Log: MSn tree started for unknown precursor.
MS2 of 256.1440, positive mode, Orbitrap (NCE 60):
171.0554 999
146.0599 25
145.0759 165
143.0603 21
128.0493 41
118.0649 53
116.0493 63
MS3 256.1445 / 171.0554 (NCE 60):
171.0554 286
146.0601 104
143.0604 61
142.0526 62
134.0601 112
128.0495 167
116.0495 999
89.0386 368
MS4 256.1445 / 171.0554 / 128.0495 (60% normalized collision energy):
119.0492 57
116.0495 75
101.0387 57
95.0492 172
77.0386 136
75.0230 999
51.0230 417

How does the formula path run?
C15H18N3O+, minus C5H11N gives C10H7N2O+, minus CHNO gives C9H6N+
How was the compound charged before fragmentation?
[M+H]+
Molecular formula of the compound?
C15H17N3O
Proposed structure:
O=C(Nc1cnc2ccccc2c1)NC1CCCC1
